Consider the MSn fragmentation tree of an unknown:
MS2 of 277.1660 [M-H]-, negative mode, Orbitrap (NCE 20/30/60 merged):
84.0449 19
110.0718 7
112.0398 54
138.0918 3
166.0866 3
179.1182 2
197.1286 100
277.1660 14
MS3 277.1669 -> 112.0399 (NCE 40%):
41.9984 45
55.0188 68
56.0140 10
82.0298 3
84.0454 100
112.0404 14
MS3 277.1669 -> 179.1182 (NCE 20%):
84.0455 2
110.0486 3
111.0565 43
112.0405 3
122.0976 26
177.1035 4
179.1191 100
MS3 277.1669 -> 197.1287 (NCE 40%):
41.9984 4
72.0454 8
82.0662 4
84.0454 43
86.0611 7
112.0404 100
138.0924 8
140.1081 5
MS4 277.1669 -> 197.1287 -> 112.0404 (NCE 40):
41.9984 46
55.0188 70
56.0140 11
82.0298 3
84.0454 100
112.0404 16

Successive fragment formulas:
C14H21N4O2- -(C9H15N3)-> C5H6NO2-
C14H21N4O2- -(C4H6N2O)-> C10H15N2O-
C14H21N4O2- -(C4H4N2)-> C10H17N2O2- -(C5H11N)-> C5H6NO2-
Q: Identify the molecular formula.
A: C14H22N4O2
Q: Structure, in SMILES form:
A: CN(Cc1ccn[nH]1)C(=O)CCC(=O)NC1CCCC1
